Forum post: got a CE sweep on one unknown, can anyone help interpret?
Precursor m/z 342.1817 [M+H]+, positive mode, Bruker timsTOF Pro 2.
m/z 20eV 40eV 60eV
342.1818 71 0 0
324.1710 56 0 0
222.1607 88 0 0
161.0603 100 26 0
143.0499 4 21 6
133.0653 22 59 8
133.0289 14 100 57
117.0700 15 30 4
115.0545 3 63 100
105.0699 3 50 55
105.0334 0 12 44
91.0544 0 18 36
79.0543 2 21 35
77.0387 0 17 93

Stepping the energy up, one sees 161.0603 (C10H9O2+) lose its lead to 115.0545 (C9H7+).
{"fragments": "324.1710 C19H22N3O2+, 161.0603 C10H9O2+, 143.0499 C10H7O+, 133.0653 C9H9O+, 133.0289 C8H5O2+, 117.0700 C9H9+, 115.0545 C9H7+, 105.0699 C8H9+", "formula": "C19H23N3O3", "smiles": "O=C(NC1CC(Cn2cccn2)CC1O)c1ccccc1OC1CC1"}
